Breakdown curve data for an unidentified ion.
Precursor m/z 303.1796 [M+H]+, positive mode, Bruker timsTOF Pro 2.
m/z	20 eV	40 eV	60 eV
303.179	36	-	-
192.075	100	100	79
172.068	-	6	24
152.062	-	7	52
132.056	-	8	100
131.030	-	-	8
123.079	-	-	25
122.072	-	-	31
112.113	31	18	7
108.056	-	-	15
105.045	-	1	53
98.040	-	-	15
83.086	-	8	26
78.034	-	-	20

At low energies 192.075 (C7H9F3N3+) dominates the spectrum; 132.056 (C7H6N3+) does so at high energies.
Peak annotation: 192.075 C7H9F3N3+; 172.068 C7H8F2N3+; 152.062 C7H7FN3+; 132.056 C7H6N3+; 123.079 C6H9N3+; 122.072 C6H8N3+; 112.113 C7H14N+; 108.056 C5H6N3+
Provide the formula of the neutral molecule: C14H21F3N4
Any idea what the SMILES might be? FC(F)(F)C1CCCn2c(CNC3CCCCC3)nnc21
Which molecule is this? N-{[8-(trifluoromethyl)-5H,6H,7H,8H-[1,2,4]triazolo[4,3-a]pyridin-3-yl]methyl}cyclohexanamine
